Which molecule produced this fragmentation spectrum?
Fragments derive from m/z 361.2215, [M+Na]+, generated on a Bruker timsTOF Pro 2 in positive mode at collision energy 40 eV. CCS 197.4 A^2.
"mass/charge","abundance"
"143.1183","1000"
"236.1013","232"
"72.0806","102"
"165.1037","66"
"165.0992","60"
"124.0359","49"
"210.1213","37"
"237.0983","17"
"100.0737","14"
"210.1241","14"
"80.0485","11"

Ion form [M+Na]+; neutral M computed as 361.2215 - 22.9892 = 338.2323.
For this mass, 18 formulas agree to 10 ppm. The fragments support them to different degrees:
C17H30N4O3 +1.4 ppm, 99%
C15H35N2O4P -3.4 ppm, 98%
C15H27FN8 -5.9 ppm, 98%
Assigning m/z 210.1213 as C8H17N3NaO2+ works for C17H30N4O3; the same peak has no subformula in C15H27FN8.
Final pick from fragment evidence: C17H30N4O3, at +1.4 ppm, RDBE 5.
Consistent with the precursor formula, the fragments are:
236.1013 C9H15N3NaO3+, loss of C8H15N
165.1037 C9H13N2O+, loss of C8H17N2NaO2
165.0992 C7H14N2NaO+, loss of C10H16N2O2
143.1183 C7H15N2O+, loss of C10H15N2NaO2
72.0806 C4H10N+, loss of C13H20N3NaO3
Give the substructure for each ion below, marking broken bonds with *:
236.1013 *C(=O)NC(=O)CN(C)CC(=O)NC(C)C
165.1037 *NC(=O)NCCC1=CCCCC1
165.0992 *CN(C)CC(=O)NC(C)C
143.1183 *CN(C)CC(=O)NC(C)C
It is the C17H30N4O3 compound drawn as CC(C)NC(=O)CN(C)CC(=O)NC(=O)NCCC1=CCCCC1.
